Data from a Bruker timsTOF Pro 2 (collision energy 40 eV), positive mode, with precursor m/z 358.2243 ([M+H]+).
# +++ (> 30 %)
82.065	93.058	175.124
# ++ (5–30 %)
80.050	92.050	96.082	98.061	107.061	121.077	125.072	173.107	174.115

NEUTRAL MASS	357.2165
PRECURSOR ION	C19H28N5O2+
FRAGMENTS	175.124 C11H15N2+; 93.058 C6H7N+; 82.065 C5H8N+
FORMULA	C19H27N5O2
RDBE	9
GROUPS	amide; tertiary amine; pyridine; piperidine; pyrazole
SMILES	Cc1nn(C)c(C)c1OCC(=O)NC1CCN(Cc2ccncc2)CC1
